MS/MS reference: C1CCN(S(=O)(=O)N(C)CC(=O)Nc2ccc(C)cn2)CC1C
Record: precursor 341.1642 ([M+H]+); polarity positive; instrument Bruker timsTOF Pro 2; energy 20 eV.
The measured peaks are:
100.1132 7; 119.0611 4; 149.0717 2; 171.0232 10; 178.0984 8; 179.1054 4; 205.1016 6; 214.0654 11; 242.0601 100; 341.1655 35
